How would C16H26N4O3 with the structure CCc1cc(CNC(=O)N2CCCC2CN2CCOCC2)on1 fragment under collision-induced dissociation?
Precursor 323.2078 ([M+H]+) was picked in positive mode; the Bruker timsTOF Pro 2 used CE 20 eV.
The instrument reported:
S, 30-100%: 171.150 323.208 | M, 5-30%: 84.082 236.140
